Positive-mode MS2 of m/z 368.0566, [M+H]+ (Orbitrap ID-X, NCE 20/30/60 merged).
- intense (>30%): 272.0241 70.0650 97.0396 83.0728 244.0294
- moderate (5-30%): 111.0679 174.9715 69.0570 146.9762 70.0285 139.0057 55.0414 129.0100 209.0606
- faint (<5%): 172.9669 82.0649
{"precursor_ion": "C16H16Cl2N3O3+", "fragments": "272.0241 C12H12Cl2NO2+, 244.0294 C11H12Cl2NO+, 97.0396 C4H5N2O+, 83.0728 C5H9N+, 70.0650 C4H8N+", "formula": "C16H15Cl2N3O3", "smiles": "O=C(COc1ccc(Cl)cc1Cl)N1CCC(Oc2ccncn2)C1"}
